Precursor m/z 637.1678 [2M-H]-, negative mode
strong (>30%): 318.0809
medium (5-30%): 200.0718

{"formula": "C16H17NO4S", "fragments": "318.0809 C16H16NO4S-, 200.0718 C12H10NO2-", "smiles": "S1(=O)(=O)CCC(N(C)C(=O)c2cc3ccccc3cc2O)C1", "instrument": "Bruker timsTOF Pro 2", "collision_energy": "20 eV", "ccs": "246.8"}
